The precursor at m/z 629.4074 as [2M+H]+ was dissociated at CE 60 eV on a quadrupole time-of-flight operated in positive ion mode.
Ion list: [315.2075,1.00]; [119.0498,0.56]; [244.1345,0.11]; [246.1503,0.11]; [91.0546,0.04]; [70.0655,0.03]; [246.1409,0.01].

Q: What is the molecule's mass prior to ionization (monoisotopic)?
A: 314.1994
Q: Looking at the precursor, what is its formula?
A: C38H53N4O4+
Q: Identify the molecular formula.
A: C19H26N2O2
Q: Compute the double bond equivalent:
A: 8
Q: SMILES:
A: C1CC2(CCOC2)CN1C(=O)c1cccc(CN2CCCC2)c1
